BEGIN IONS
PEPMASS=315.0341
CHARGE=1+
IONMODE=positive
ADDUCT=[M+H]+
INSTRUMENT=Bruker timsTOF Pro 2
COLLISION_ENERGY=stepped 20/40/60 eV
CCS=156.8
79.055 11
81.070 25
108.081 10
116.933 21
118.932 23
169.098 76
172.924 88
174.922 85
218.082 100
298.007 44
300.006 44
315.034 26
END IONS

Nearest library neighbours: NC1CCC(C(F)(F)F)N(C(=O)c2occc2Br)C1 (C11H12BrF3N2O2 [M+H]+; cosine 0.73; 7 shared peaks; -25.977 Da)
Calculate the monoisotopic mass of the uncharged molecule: 314.0266
Assigned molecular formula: C12H15BrN2O3
Which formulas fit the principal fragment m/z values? 298.007 C12H13BrNO3+, 218.082 C12H12NO3+, 172.924 C5H2BrO2+, 169.098 C8H13N2O2+, 81.070 C6H9+
Groups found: amide; piperidine; furan; aryl bromide
Give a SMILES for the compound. CC1CCC(C(N)=O)CN1C(=O)c1ccc(Br)o1
